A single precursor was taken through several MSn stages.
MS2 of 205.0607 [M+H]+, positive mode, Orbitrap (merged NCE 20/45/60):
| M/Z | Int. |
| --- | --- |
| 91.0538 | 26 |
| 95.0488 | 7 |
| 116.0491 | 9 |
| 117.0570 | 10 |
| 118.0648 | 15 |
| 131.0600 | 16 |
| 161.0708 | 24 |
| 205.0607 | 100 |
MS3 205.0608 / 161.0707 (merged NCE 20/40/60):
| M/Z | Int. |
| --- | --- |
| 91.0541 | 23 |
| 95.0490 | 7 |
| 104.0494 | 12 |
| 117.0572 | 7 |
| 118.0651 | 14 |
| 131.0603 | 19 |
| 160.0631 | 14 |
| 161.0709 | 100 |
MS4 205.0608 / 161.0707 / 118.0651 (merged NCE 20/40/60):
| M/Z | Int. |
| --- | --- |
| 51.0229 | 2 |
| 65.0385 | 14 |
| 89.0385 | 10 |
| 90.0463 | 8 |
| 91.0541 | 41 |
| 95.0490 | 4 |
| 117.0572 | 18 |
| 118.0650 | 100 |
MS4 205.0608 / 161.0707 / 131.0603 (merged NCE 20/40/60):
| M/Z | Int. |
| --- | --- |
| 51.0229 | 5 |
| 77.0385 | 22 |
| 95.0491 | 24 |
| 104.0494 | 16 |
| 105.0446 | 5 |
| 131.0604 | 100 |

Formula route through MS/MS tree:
C10H9N2O3+, minus CO2 gives C9H9N2O+, minus CHNO gives C8H8N+
C10H9N2O3+, minus CO2 gives C9H9N2O+, minus CH2O gives C8H7N2+
{"formula": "C10H8N2O3", "smiles": "O=C(O)c1ccc(-n2cc[nH]c2=O)cc1"}
